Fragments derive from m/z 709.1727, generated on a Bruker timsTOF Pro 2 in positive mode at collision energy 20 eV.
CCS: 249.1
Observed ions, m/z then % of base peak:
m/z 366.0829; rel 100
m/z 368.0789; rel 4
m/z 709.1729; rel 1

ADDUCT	[2M+Na]+
FORMULA	C15H21NO4S2
PRECURSOR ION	C30H42N2NaO8S4+
RDBE	6
